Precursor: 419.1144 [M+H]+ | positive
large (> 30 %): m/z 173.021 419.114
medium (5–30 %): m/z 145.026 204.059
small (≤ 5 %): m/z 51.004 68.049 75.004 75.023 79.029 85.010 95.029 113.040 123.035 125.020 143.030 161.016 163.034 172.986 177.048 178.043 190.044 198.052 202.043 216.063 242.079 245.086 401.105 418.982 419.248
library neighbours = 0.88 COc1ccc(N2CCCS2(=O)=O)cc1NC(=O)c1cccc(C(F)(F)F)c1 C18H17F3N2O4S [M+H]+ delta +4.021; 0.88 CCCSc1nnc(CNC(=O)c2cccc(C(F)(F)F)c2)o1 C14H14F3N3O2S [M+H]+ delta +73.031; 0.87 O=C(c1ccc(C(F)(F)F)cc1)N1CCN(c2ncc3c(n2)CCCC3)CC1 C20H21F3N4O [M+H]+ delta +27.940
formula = C20H17F3N4OS
precursor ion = C20H18F3N4OS+
groups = amide, benzene ring, piperazine, thiophene, trifluoromethyl
smiles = O=C(c1ccc(C(F)(F)F)cc1)N1CCN(c2ccc(-c3cccs3)nn2)CC1
instrument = Orbitrap ID-X, MSn scans merged into one pseudo-MS2
collision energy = NCE 15/20/40/45/60 merged
